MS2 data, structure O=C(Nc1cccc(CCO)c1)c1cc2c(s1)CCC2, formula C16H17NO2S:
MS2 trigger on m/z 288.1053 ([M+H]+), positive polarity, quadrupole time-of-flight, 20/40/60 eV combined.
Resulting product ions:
pic 151.0223 intensité 1000 (C8H7OS+);
pic 288.1058 intensité 405 (C16H18NO2S+);
pic 270.0954 intensité 264 (C16H16NOS+);
pic 123.0271 intensité 99 (C7H7S+);
pic 146.0611 intensité 83 (C9H8NO+);
pic 79.0556 intensité 69 (C6H7+);
pic 125.0430 intensité 67 (C7H9S+);
pic 128.0505 intensité 45 (C9H6N+);
pic 77.0401 intensité 43 (C6H5+);
pic 236.1081 intensité 26;
pic 97.0117 intensité 25 (C5H5S+)
